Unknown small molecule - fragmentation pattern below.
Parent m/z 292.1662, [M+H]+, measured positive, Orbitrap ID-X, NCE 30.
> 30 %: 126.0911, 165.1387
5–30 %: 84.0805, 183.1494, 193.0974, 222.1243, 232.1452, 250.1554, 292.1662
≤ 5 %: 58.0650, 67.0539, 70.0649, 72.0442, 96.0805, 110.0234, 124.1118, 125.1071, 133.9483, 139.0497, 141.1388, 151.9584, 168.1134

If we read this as [M+H]+, the neutral should be 292.1662 - 1.0073 = 291.1589 Da.
Q: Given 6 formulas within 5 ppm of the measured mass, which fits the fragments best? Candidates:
C8H21N9OS -0.2 ppm, 59%
C12H22FN3O4 -1.8 ppm, 85%
C15H21N3O3 +2.2 ppm, 99%
C13H26NO4P -3.5 ppm, 46%
Note: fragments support C15H21N3O3 best. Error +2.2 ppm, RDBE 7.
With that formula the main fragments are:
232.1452 C13H18N3O+, loss of C2H4O2
222.1243 C11H16N3O2+, loss of C4H6O
193.0974 C10H13N2O2+, loss of C5H9NO
183.1494 C10H19N2O+, loss of C5H3NO2
165.1387 C10H17N2+, loss of C5H5NO3
126.0911 C7H12NO+, loss of C8H10N2O2
84.0805 C5H10N+, loss of C10H12N2O3
Observed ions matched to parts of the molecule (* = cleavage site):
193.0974 *CC1CCCN1C(=O)Cc1ccon1
183.1494 *N1CCCC1CN(C(C)=O)C1CC1
84.0805 *CC1CCCN1*
ID: C(C(=O)N1CCCC1CN(C(C)=O)C1CC1)c1ccon1  FORMULA: C15H21N3O3
